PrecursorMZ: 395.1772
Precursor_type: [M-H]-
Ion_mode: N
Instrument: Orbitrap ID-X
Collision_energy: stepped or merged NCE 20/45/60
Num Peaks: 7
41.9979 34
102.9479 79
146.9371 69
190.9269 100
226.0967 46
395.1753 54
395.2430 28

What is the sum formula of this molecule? C23H25FN2O3
Which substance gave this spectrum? N-[2-(5-fluoro-1H-indol-3-yl)ethyl]-4-(4-methoxyphenyl)tetrahydro-2H-pyran-4-carboxamide
Molecular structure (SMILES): COc1ccc(C2(C(=O)NCCc3c[nH]c4ccc(F)cc34)CCOCC2)cc1
